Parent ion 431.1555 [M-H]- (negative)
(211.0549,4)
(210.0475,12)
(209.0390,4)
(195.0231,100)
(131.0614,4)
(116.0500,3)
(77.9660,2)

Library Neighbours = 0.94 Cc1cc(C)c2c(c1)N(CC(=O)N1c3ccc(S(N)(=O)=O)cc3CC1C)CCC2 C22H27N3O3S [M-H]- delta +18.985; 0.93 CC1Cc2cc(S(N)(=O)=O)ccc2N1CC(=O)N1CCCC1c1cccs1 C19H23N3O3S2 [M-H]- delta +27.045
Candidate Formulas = C21H25FN4O3S (-0.8 ppm), C15H25ClN8O5 (-2.0 ppm), C15H28Cl2F2N6O2 (+2.1 ppm), C18H24ClF3N6O (-5.7 ppm); 198 CHNOPSFCl formulas within 10 ppm
Formula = C21H25FN4O3S
Precursor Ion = C21H24FN4O3S-
Fragments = 211.0549 C9H11N2O2S-; 209.0390 C9H9N2O2S-; 195.0231 C8H7N2O2S-
Smiles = CC1Cc2cc(S(N)(=O)=O)ccc2N1C(=O)CN1CCCN(C)c2ccc(F)cc21
Instrument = Bruker timsTOF Pro 2
Collision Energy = 60 eV
Ccs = 197.2
